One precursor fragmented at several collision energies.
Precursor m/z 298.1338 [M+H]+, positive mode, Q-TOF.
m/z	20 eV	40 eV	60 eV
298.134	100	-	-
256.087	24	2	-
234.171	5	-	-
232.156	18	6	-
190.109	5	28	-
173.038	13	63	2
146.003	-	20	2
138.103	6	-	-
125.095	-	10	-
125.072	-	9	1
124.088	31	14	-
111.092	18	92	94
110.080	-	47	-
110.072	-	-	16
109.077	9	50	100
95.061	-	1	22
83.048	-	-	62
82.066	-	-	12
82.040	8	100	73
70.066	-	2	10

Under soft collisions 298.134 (C12H20N5O2S+) leads; under hard collisions 109.077 (C6H9N2+) leads.
MolecularFormula: C12H19N5O2S. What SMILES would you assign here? Cc1nn(C)c(C)c1S(=O)(=O)Nc1ccn(C(C)C)n1. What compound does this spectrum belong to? 1,3,5-trimethyl-N-[1-(propan-2-yl)-1H-pyrazol-3-yl]-1H-pyrazole-4-sulfonamide.
